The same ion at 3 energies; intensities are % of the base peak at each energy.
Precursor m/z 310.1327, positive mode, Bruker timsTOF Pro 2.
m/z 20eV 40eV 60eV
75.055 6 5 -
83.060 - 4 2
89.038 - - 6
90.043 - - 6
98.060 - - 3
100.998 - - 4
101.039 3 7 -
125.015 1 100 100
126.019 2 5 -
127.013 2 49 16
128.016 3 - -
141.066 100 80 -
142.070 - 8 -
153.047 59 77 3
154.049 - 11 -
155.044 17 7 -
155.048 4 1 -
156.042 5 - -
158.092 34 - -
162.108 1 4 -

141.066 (C6H9N2O2+) rules the low-energy spectrum, and 125.015 (C7H6Cl+) rules the high-energy one.
1. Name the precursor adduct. [M+H]+
2. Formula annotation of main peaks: 158.092 C6H12N3O2+, 153.047 C9H10Cl+, 141.066 C6H9N2O2+, 125.015 C7H6Cl+
3. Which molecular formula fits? C15H20ClN3O2
4. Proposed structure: CC(C)(NCC(=O)NC(=O)NC1CC1)c1cccc(Cl)c1
